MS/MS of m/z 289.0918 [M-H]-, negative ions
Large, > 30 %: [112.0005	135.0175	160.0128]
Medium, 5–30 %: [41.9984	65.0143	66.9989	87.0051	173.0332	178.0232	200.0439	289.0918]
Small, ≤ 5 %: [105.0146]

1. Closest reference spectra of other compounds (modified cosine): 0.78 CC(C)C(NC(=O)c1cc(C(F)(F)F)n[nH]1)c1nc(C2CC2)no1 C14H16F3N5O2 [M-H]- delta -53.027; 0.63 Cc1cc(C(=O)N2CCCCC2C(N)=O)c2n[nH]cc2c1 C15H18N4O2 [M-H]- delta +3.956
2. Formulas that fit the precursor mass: C11H13F3N4O2 (+0.1 ppm), C9H10N10O2 (+0.9 ppm), C12H17F2N2O2P (-1.7 ppm), C10H17F3O6 (+4.7 ppm); 20 CHNOPSFCl formulas within 5 ppm
3. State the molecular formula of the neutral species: C11H13F3N4O2
4. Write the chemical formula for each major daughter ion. 200.0439 C8H5F3N3-; 178.0232 C5H3F3N3O-; 160.0128 C5HF3N3-; 135.0175 C4H2F3N2-; 65.0143 C3HN2-
5. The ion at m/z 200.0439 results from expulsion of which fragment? C3H7NO2
6. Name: 1-[3-(trifluoromethyl)-1H-pyrazole-5-carbonyl]piperidine-3-carboxamide
7. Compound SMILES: NC(=O)C1CCCN(C(=O)c2cc(C(F)(F)F)[nH]n2)C1
8. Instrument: Orbitrap ID-X, MSn scans merged into one pseudo-MS2
9. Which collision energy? NCE 20/40/45/60 merged
